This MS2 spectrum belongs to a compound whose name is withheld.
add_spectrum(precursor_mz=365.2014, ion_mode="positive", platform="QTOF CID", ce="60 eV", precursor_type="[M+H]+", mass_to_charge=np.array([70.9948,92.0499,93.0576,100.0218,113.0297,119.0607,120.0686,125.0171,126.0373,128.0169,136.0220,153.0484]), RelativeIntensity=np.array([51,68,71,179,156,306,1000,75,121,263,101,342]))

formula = C18H28N4O2S
smiles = CC(=O)N(c1nc(CNC2CCC(=O)NC2C(C)(C)C)cs1)C1CC1
